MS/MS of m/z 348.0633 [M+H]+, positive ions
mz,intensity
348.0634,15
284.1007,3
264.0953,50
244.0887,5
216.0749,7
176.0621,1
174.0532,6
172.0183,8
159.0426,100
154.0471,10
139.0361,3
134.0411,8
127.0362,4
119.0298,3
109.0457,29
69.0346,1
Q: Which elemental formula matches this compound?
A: C13H12F3N3O3S
Q: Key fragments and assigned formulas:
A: 159.0426 C8H6F3+
Q: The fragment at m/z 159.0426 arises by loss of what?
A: C5H7N3O3S
Q: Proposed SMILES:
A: C1CC1c1nc(NS(=O)(=O)Cc2ccccc2C(F)(F)F)no1
Q: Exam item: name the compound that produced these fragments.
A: N-(5-cyclopropyl-1,2,4-oxadiazol-3-yl)-1-[2-(trifluoromethyl)phenyl]methanesulfonamide
Q: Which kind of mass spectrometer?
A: Bruker timsTOF Pro 2
Q: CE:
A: stepped 20/40/60 eV
